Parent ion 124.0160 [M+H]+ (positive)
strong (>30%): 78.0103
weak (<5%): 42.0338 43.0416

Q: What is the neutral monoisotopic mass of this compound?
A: 123.0087
Q: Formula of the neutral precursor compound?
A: C3H6ClNO2
Q: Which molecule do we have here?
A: 3-Chloro-L-alanine
Q: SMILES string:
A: NC(CCl)C(=O)O
Q: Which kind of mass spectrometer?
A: Orbitrap ID-X
Q: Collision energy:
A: NCE 30
